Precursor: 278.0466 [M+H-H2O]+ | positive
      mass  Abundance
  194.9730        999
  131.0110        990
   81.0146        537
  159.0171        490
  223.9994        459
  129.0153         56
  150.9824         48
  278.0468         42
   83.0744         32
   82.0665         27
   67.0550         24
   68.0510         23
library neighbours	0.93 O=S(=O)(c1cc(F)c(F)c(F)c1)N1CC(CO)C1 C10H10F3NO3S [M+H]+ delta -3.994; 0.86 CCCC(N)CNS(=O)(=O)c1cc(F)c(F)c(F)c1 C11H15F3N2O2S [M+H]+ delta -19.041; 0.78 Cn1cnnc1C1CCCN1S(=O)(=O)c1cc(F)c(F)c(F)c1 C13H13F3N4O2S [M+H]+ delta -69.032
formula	C11H12F3NO3S
fragments	223.9994 C7H5F3NO2S+, 194.9730 C6H2F3O2S+, 150.9824 C5H2F3S+, 131.0110 C6H2F3+, 83.0744 C5H9N+
groups	alcohol; sulfonamide; benzene ring; aryl fluoride
smiles	O=S(=O)(NCC(O)C1CC1)c1cc(F)c(F)c(F)c1
instrument	Bruker timsTOF Pro 2
collision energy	20/40/60 eV combined
ccs	151.9
